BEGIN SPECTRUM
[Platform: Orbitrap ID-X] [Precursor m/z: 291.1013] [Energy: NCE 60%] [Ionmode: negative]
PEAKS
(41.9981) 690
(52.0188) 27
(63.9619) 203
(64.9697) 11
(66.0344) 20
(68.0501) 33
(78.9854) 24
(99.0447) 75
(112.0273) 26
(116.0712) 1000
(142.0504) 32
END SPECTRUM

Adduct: [M-H]-
Formula: C11H20N2O5S
Smiles: CC(C)C(NC(=O)N(C)C1CCS(=O)(=O)C1)C(=O)O
